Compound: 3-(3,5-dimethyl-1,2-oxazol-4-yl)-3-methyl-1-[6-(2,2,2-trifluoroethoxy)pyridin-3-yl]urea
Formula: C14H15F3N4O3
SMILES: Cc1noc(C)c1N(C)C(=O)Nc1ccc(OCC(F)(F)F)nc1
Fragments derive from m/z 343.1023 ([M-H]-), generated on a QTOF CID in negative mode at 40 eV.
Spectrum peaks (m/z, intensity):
84.046 [0.20]
107.026 [0.12]
108.033 [1.00]
110.049 [0.23]
134.012 [0.18]
135.020 [0.98]
177.010 [0.34]
217.023 [0.12]
Collision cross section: 180.8
